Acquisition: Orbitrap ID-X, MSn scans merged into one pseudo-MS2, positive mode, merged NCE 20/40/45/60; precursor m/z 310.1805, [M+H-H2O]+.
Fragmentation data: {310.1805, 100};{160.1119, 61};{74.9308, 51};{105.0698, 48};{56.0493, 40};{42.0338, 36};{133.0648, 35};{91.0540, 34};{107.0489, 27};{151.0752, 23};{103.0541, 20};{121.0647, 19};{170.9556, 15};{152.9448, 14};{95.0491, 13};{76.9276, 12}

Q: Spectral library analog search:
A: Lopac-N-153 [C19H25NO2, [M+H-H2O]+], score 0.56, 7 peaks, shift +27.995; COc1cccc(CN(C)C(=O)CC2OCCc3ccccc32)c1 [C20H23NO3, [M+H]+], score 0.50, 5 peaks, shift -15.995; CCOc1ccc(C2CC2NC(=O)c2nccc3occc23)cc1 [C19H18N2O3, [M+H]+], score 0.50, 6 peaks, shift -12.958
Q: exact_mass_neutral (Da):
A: 327.1834
Q: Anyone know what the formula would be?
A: C20H25NO3
Q: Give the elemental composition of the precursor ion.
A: C20H24NO2+
Q: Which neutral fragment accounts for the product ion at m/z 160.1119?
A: C9H10O2
Q: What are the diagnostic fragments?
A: 91.0540 = benzyl/tropylium
Q: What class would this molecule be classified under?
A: Organoheterocyclic compounds > Piperidines > Phenylpiperidines
Q: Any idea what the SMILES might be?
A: c1cc(O)ccc1C(O)C(C)N1CCC(O)(c2ccccc2)CC1
Q: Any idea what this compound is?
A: Traxoprodil
